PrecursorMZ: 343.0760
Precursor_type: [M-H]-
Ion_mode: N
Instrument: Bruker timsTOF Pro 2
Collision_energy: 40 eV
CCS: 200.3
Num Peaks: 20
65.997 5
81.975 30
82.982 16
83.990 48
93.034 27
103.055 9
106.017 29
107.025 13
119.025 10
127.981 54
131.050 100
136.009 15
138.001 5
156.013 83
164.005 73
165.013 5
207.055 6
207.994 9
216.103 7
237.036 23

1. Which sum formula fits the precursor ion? C17H15N2O4S-
2. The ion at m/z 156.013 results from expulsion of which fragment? C11H9NO2
3. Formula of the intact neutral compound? C17H16N2O4S
4. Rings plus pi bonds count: 11
5. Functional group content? ester, amide, benzene ring, thiazole
6. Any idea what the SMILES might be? CCOC(=O)c1csc(CNC(=O)C2=Cc3ccccc3OC2)n1
